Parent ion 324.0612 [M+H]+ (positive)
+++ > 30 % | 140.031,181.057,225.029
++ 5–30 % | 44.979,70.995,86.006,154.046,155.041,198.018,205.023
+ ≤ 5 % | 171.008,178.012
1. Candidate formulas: C14H11F2N3O2S (-0.2 ppm), C8H19ClFN3O3S2 (-0.4 ppm), C9H12ClF2N7S (+2.4 ppm), C11H9F4N3O4 (+3.1 ppm), C10H20Cl2FNO3S (+4.4 ppm); 40 CHNOPSFCl formulas within 5 ppm
2. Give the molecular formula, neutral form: C14H11F2N3O2S
3. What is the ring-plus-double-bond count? 10
4. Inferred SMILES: O=C1CCC(=O)N1Cc1csc(Nc2c(F)cccc2F)n1
5. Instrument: Orbitrap ID-X
6. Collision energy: 60% (normalized)
